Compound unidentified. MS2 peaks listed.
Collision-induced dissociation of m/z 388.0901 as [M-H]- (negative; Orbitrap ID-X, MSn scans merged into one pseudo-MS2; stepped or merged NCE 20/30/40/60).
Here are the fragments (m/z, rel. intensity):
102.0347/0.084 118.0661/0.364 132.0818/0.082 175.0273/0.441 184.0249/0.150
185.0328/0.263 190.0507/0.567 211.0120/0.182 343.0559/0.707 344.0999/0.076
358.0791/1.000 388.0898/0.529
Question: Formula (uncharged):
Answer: C19H14F3N3O3
Question: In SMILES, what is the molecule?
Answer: CN1C(=O)N(c2ccc(C#N)c(C(F)(F)F)c2)C(=O)C1(CO)c1ccccc1
